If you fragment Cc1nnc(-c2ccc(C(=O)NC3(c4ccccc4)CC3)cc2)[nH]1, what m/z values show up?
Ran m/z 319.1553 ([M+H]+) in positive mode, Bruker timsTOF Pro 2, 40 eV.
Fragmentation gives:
91.0540 [6][C7H7+]  115.0544 [19][C9H7+]  117.0702 [18][C9H9+]  118.0527 [7]  132.0809 [8][C9H10N+]  158.0719 [47][C9H8N3+]  159.0795 [100]  173.0941 [6]  186.0663 [62][C10H8N3O+]  186.1025 [5]  188.0820 [17][C10H10N3O+]  203.0933 [9][C10H11N4O+]  216.1135 [16]  291.1598 [5][C18H19N4+]  301.1457 [6][C19H17N4+]  319.1567 [16][C19H19N4O+]
